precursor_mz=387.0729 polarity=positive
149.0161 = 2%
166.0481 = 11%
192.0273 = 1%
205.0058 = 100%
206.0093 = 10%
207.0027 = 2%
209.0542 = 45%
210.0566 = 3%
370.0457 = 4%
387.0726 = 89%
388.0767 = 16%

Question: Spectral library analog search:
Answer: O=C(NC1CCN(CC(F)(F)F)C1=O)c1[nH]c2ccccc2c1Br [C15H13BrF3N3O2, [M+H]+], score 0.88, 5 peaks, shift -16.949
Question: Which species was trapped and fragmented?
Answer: [M+H]+
Question: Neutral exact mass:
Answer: 386.0645
Question: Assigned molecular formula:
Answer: C17H14ClF3N2O3
Question: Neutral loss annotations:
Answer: H3N (ammonia) to 370.0457
Question: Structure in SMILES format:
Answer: NC(=O)C1CN(C(=O)c2ccc(-c3ccccc3Cl)o2)CC1C(F)(F)F
Question: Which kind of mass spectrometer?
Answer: Bruker timsTOF Pro 2
Question: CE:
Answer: 20 eV
Question: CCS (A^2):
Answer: 181.7
